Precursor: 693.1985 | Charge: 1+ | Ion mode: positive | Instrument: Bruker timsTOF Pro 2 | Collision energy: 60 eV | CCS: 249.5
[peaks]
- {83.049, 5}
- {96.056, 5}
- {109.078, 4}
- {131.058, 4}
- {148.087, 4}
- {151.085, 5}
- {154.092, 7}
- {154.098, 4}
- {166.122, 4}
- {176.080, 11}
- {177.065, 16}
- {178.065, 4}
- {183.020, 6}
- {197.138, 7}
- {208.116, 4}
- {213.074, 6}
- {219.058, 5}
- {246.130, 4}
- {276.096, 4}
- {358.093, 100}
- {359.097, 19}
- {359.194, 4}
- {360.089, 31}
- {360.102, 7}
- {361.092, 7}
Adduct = [2M+Na]+
Formula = C16H18ClN3O3
Smiles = Cc1cc(C)n(CC(=O)NC(CC(=O)O)c2ccccc2Cl)n1
